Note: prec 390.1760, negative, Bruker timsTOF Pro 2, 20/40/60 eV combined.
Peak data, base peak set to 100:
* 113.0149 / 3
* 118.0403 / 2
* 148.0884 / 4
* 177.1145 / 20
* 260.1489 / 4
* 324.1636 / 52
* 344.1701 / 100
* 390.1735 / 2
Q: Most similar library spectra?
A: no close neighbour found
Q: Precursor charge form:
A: [M+HCOO]-
Q: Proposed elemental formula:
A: C15H22F3N5O
Q: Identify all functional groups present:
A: amide; tertiary amine; piperidine; trifluoromethyl
Q: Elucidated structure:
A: CC(C(=O)N1CCC(Nc2cccnn2)CC1)N(C)CC(F)(F)F
